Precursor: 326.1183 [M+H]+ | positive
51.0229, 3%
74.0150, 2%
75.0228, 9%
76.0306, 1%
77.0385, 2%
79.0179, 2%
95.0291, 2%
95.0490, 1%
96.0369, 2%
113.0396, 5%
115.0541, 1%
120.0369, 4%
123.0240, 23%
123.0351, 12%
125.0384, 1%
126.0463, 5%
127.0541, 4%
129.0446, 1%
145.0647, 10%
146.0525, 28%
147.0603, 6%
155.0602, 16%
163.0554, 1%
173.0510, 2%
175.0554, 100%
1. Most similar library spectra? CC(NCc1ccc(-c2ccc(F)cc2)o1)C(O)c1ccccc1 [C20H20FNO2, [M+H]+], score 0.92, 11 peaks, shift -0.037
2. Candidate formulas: C7H16F5N7S (+0.7 ppm), C19H16FNO3 (-1.2 ppm), C11H18ClF2N5O2 (-2.1 ppm); 29 CHNOPSFCl formulas within 5 ppm
3. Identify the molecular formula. C19H16FNO3
4. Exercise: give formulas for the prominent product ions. 175.0554 C11H8FO+; 147.0603 C10H8F+; 146.0525 C10H7F+; 145.0647 C10H9O+; 127.0541 C10H7+; 126.0463 C10H6+; 75.0228 C6H3+
5. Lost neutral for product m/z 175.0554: C8H9NO2
6. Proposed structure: O=C(O)c1ccc(CNCc2ccc(-c3ccccc3F)o2)cc1
7. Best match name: 4-[({[5-(2-fluorophenyl)furan-2-yl]methyl}amino)methyl]benzoic acid
8. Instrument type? Orbitrap ID-X, MSn scans merged into one pseudo-MS2
9. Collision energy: NCE 20/30/40/60 merged
